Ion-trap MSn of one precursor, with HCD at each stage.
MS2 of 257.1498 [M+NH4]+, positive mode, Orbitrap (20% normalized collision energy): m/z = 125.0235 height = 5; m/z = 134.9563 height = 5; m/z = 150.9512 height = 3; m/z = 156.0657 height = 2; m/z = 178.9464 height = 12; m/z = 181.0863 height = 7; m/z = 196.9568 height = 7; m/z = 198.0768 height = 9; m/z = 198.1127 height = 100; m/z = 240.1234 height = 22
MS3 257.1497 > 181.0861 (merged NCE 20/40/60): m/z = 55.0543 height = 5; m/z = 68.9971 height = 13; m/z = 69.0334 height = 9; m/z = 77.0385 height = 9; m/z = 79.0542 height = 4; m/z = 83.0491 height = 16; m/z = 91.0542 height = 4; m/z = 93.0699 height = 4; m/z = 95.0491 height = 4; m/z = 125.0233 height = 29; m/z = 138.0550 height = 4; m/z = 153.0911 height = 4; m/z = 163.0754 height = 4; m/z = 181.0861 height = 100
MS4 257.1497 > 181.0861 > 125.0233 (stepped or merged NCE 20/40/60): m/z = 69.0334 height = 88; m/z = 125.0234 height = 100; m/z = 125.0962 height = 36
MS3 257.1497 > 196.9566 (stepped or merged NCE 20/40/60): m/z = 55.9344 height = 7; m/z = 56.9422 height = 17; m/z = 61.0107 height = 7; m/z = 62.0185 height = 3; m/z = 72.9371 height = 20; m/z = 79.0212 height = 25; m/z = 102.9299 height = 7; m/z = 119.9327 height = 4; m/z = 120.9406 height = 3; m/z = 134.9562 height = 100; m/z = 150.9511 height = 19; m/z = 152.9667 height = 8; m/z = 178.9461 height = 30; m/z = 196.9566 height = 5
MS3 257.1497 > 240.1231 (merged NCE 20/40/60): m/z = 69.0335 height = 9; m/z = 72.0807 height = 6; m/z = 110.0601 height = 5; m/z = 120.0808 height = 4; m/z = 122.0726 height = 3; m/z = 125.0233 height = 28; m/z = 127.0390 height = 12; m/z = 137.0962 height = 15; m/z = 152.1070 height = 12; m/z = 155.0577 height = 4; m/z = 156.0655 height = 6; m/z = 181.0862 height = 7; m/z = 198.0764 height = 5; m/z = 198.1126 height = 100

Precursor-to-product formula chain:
C12H21N2O4+ -(C2H8N2O)-> C10H13O3+ -(C4H8)-> C6H5O3+
C12H21N2O4+ -(H3N)-> C12H18NO4+
1. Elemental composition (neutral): C12H17NO4
2. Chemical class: Organoheterocyclic compounds > Pyrans > Pyranones and derivatives
3. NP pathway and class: Polyketides / Cyclic polyketides
4. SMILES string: COc1cc(C(NC(C)=O)C(C)C)oc(=O)c1
5. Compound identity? Campyrone C
